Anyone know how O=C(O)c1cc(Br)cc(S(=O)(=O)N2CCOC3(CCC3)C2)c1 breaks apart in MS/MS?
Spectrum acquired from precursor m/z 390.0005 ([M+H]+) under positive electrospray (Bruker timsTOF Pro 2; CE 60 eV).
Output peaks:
65.0381:50[C5H5+] 67.0412:40[C4H5N+] 67.0533:49[C5H7+] 69.0690:68[C5H9+] 79.0541:52[C6H7+] 81.0568:204[C5H7N+] 82.0647:85[C5H8N+] 83.0736:189[C5H9N+] 84.0461:69[C4H6NO+] 96.0817:999[C6H10N+] 98.0600:77[C5H8NO+] 127.0983:32[C7H13NO+] 142.9500:370 198.9400:126[C7H4BrO2+]
CCS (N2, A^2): 176.9
